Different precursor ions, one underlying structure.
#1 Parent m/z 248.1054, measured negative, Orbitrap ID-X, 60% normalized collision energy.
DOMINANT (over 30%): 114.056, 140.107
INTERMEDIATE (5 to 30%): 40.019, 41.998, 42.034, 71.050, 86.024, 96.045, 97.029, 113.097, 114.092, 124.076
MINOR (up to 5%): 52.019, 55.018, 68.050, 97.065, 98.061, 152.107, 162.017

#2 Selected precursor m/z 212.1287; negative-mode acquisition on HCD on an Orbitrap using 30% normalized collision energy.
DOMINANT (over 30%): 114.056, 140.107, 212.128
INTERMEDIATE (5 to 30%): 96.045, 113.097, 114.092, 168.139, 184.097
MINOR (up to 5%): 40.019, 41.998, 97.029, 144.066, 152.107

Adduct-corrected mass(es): 213.1360 from 248.1054 as [M+Cl]-; 213.1360 from 212.1287 as [M-H]-.
FORMULA: C11H19NO3
FRAGMENTS: from the [M+Cl]- precursor, 140.107 C8H14NO-, 114.056 C5H8NO2-, 96.045 C5H6NO-, 86.024 C3H4NO2-, 41.998 CNO-
SMILES: CC(C)C(C)C(=O)NC1(C(=O)O)CCC1
